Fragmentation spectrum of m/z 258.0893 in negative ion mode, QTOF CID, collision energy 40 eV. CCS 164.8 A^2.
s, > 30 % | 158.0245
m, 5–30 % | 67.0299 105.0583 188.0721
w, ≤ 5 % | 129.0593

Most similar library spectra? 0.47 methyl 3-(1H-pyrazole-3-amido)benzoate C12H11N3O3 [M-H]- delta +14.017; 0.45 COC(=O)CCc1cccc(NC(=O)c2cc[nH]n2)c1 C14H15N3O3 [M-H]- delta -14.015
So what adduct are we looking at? [M-H]-
Uncharged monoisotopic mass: 259.0957
Determine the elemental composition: C13H13N3O3
Can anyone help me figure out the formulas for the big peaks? 158.0245 C9H4NO2-, 105.0583 C7H7N-, 67.0299 C3H3N2-
Which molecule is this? methyl 2-[3-(1H-pyrazole-3-amido)phenyl]acetate
Deduced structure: COC(=O)Cc1cccc(NC(=O)c2cc[nH]n2)c1
